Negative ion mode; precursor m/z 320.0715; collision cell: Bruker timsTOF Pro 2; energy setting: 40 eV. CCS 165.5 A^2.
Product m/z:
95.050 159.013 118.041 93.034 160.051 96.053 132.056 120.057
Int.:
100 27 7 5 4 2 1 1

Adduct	[M-H]-
Neutral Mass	321.0783
Precursor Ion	C14H14N3O4S-
Fragments	159.013 C6H7O3S-, 118.041 C6H4N3-, 95.050 C6H7O-
Formula	C14H15N3O4S
Rdbe	9
Groups	lactam; sulfonamide; pyridine; furan
Smiles	Cc1cc(S(=O)(=O)N2CCC(=O)Nc3cccnc32)c(C)o1
